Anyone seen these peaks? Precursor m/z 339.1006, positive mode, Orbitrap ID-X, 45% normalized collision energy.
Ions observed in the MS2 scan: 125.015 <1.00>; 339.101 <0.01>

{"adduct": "[M+H]+", "candidate_formulas": "C18H15ClN4O (-0.3 ppm), C11H22F3O4PS (+1.4 ppm), C8H15F5N6OS (-4.4 ppm); 48 CHNOPSFCl formulas within 5 ppm", "formula": "C18H15ClN4O", "groups": "nitrile; benzene ring; pyrimidine; aryl chloride", "smiles": "N#Cc1c2n(c3c(=O)n(Cc4ccccc4Cl)cnc13)CCCC2"}
